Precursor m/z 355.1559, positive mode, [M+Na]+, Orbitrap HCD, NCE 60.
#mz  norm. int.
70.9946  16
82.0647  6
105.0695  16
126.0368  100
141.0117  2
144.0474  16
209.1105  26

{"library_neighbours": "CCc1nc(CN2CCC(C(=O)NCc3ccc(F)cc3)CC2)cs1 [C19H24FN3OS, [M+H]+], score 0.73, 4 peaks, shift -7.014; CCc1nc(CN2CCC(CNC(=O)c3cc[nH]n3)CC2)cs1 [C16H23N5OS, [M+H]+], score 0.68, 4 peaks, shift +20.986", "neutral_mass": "332.1671", "formula": "C17H24N4OS", "fragments": "209.1105 C11H17N2S+, 126.0368 C6H8NS+, 82.0647 C5H8N+", "smiles": "CCc1nc(CN2CCCCC2c2nnc(C3CCC3)o2)cs1"}
